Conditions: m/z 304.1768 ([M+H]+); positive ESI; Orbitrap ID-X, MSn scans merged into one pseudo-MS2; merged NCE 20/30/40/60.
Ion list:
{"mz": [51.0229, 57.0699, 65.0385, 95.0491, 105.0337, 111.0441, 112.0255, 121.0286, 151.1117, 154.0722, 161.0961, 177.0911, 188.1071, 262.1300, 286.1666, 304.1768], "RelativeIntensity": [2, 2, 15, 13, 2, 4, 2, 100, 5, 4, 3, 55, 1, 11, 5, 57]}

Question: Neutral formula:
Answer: C15H21N5O2
Question: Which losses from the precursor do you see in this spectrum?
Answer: H2O (water) to 286.1666, C3H6 (propene) to 262.1300
Question: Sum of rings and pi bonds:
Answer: 8
Question: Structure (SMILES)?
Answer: CCCCOc1ccc(C(=O)Nc2nnn(CCC)n2)cc1
